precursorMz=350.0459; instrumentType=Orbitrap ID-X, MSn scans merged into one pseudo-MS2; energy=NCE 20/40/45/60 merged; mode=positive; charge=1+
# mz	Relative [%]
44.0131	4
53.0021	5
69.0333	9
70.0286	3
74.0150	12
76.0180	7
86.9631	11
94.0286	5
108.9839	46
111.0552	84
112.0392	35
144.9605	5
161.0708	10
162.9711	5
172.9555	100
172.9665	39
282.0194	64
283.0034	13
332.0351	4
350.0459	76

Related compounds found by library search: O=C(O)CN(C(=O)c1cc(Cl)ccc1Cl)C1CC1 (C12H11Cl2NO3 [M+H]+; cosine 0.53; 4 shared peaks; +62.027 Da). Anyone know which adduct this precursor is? [M+H]+. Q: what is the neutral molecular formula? C16H13Cl2N3O2. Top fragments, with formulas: 282.0194 C12H10Cl2N3O+, 172.9555 C7H3Cl2O+, 161.0708 C9H9N2O+, 108.9839 C6H2Cl+, 74.0150 C6H2+. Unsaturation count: 11. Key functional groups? amide, benzene ring, pyridine, aryl chloride. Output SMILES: O=C(Nc1ccnc(NC(=O)C2CC2)c1)c1c(Cl)cccc1Cl.
